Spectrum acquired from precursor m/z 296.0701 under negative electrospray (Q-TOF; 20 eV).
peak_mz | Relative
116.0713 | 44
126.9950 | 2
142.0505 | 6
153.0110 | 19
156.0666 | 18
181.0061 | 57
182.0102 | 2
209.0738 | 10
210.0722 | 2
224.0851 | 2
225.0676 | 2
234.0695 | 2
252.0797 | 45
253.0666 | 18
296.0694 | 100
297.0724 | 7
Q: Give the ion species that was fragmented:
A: [M-H]-
Q: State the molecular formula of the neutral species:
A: C14H16ClNO4
Q: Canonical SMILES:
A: CC(C)C(NC(=O)C1Cc2cc(Cl)ccc2O1)C(=O)O
Q: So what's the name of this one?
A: (2S)-2-[(5-chloro-2,3-dihydro-1-benzofuran-2-yl)formamido]-3-methylbutanoic acid
